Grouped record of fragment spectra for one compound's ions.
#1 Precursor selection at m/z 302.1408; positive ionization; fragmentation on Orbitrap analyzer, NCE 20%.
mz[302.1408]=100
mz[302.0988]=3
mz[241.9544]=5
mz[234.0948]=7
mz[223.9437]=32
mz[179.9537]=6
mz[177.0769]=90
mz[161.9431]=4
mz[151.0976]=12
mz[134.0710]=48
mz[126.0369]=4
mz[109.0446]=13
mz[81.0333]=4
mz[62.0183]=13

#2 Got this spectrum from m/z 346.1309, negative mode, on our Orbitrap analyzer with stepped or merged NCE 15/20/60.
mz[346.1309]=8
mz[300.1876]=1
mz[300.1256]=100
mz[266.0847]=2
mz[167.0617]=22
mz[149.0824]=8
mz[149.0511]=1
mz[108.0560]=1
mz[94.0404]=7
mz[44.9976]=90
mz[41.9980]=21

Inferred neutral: 301.1335 from 302.1408 as [M+H]+; 301.1327 from 346.1309 as [M+HCOO]-
formula: C15H16FN5O
fragments: from the [M+HCOO]- precursor, 300.1256 C15H15FN5O-, 94.0404 C4H4N3-, 41.9980 CNO-
smiles: O=C(NCc1ccc(F)cc1)NC1CN(c2cnccn2)C1
